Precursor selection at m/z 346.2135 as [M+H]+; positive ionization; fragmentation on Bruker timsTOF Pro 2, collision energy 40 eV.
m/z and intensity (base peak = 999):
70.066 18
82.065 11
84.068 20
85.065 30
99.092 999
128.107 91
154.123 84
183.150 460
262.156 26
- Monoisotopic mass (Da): 345.2052
- Best-matching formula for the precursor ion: C19H28N3O3+
- Fragment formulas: 183.150 C10H19N2O+; 154.123 C9H16NO+; 128.107 C7H14NO+; 99.092 C5H11N2+
- Peak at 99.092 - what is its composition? C5H11N2+
- Name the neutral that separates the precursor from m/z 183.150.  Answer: C9H9NO2
- Molecular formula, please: C19H27N3O3
- DBE: 8
- Functional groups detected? amide; tertiary amine; benzene ring; piperazine
- Output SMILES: CCCCC(=O)N1CCN(CC(=O)N2CCOc3ccccc32)CC1
